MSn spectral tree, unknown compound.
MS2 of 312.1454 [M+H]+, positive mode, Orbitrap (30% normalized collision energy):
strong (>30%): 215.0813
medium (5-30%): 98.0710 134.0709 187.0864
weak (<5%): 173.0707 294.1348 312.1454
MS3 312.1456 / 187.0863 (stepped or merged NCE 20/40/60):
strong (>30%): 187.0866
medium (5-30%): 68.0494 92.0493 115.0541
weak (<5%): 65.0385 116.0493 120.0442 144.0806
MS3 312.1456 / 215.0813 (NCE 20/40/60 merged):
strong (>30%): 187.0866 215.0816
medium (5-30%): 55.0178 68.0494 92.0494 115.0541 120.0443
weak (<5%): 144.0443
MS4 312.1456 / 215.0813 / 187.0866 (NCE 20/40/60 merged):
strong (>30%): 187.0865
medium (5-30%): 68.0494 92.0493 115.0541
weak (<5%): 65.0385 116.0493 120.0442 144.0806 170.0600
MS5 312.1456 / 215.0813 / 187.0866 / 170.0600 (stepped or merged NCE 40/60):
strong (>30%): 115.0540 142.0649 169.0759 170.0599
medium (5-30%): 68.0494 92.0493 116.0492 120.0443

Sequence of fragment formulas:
C16H18N5O2+, minus C5H7N3O gives C11H11N2O+
C16H18N5O2+, minus C4H7N3 gives C12H11N2O2+, minus CO gives C11H11N2O+, minus H3N gives C11H8NO+
Question: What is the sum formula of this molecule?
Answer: C16H17N5O2
Question: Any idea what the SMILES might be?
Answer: Cn1cc(NC(=O)CCCc2nc(=O)c3ccccc3[nH]2)cn1
